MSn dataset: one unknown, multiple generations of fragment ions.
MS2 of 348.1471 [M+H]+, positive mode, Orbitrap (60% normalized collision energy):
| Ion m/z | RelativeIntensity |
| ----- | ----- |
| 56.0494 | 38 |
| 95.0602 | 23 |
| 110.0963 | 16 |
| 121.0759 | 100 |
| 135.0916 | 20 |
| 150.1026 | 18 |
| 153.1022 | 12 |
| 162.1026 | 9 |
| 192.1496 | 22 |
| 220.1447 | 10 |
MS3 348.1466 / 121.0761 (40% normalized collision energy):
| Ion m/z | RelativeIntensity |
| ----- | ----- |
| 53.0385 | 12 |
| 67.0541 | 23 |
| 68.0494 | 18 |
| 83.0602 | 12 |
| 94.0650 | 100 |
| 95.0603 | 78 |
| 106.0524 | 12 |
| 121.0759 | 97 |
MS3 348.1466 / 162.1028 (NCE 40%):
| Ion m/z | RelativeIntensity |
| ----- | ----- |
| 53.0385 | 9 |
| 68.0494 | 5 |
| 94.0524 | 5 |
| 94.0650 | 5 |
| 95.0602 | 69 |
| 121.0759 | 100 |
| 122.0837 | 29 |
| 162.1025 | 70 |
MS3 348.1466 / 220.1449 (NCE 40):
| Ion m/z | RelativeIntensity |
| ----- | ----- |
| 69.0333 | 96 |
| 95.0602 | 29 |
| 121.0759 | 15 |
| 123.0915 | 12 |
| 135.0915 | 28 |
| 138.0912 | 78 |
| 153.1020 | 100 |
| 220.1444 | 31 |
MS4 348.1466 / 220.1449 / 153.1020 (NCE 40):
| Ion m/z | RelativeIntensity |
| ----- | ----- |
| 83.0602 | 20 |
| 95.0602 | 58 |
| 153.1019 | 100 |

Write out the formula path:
C18H23ClN3O2+, minus C11H14ClNO2 gives C7H9N2+
C18H23ClN3O2+, minus C9H11ClO2 gives C9H12N3+
C18H23ClN3O2+, minus C6H5ClO gives C12H18N3O+
Molecular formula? C18H22ClN3O2
Assigned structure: c1nn(CC2CN(C(=O)C(C)(C)Oc3ccc(Cl)cc3)C2)cc1C
What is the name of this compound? 2-(4-chlorophenoxy)-2-methyl-1-{3-[(4-methyl-1H-pyrazol-1-yl)methyl]azetidin-1-yl}propan-1-one
